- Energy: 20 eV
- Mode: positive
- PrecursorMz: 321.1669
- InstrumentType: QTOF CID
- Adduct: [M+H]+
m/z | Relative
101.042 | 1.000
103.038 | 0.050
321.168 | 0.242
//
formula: C14H28N2O2S2
smiles: CC(C)CS(=O)(=O)N1CCC(NC2CCCSC2)CC1
